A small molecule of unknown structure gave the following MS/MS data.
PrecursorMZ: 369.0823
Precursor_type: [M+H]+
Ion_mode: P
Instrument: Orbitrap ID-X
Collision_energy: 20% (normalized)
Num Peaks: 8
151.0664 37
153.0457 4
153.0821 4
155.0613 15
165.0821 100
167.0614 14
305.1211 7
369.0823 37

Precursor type [M+H]+; M(neutral) = 369.0823 - 1.0073 = 368.0750 Da.
Accurate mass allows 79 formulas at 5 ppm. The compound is C15H14F2N4O3S (-1.2 ppm, 10 rings plus double bonds).
Observed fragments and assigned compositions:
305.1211 C15H15F2N4O+, loss of sulfur dioxide (O2S)
167.0614 C8H8FN2O+, loss of C7H7FN2O2S
165.0821 C9H10FN2+, loss of C6H5FN2O3S
155.0613 C7H8FN2O+, loss of C8H7FN2O2S
153.0821 C8H10FN2+, loss of C7H5FN2O3S
153.0457 C7H6FN2O+, loss of C8H9FN2O2S
151.0664 C8H8FN2+, loss of C7H7FN2O3S
Interpreted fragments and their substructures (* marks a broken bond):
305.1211 *N(C)c1ccc(F)cc1N(*)CCNC(=O)c1ccncc1F
167.0614 *CCNC(=O)c1ccncc1F
155.0613 *CNC(=O)c1ccncc1F
153.0457 *CNC(=O)c1ccncc1F
Taken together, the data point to CN1c2ccc(F)cc2N(CCNC(=O)c2ccncc2F)S1(=O)=O (C15H14F2N4O3S).
